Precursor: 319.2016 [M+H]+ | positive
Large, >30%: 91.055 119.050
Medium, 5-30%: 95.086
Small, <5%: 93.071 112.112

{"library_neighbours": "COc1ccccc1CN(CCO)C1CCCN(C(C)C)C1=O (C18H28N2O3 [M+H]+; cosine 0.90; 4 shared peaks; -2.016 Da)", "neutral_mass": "318.1943", "candidate_formulas": "C18H26N2O3 (-0.1 ppm), C16H28F2N2S (+0.6 ppm), C11H26N8OS (-2.2 ppm); 17 CHNOPSFCl formulas within 10 ppm", "formula": "C18H26N2O3", "smiles": "Cc1cccc(C(=O)NC(C)C(=O)NCC2CCCCC2O)c1", "instrument": "Bruker timsTOF Pro 2", "collision_energy": "60 eV", "ccs": "182.4"}
